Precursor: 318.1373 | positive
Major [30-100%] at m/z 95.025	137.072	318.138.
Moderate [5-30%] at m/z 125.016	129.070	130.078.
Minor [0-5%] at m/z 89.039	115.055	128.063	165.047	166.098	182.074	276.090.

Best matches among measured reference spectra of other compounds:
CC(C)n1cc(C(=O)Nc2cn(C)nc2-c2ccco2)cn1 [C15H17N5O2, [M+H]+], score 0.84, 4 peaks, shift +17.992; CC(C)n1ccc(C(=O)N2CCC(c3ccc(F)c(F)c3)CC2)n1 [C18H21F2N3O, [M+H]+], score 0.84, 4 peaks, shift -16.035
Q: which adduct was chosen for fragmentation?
[M+H]+
Elemental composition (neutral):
C17H20ClN3O
Can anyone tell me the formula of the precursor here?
C17H21ClN3O+
Peak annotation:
137.072 C7H9N2O+; 125.016 C7H6Cl+; 95.025 C4H3N2O+
Characteristic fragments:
125.016 = chlorobenzyl
Please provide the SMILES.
CC(C)n1cc(C(=O)N2CC(Cc3ccccc3Cl)C2)cn1
Instrument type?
Bruker timsTOF Pro 2
Which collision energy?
20/40/60 eV combined
Collision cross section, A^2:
177.6
